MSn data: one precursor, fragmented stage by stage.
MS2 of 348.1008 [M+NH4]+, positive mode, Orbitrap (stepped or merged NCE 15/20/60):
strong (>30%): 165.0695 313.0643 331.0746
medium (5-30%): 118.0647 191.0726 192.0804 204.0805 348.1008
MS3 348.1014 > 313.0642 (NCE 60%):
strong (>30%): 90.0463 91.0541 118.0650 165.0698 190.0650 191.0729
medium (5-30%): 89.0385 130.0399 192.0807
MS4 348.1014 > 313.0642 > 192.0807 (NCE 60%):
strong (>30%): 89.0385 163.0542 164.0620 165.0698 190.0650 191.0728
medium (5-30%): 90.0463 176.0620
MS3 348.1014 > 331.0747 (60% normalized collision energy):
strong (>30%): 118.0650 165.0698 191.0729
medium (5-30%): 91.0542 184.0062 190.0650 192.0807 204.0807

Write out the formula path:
C16H18N3O4S+ -(H5NO)-> C16H13N2O3S+
C16H18N3O4S+ -(H3N)-> C16H15N2O4S+
{"formula": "C16H14N2O4S", "smiles": "N#Cc1ccccc1S(=O)(=O)NCCc1cccc(C(=O)O)c1"}
